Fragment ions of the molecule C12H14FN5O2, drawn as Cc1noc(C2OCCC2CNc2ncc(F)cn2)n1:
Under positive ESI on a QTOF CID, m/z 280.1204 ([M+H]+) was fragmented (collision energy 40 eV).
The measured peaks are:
69.045 2 C3H5N2+
83.049 4 C5H7O+
97.022 4
99.035 6 C4H4FN2+
126.047 100 C5H5FN3+
Ion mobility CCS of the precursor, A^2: 155.2
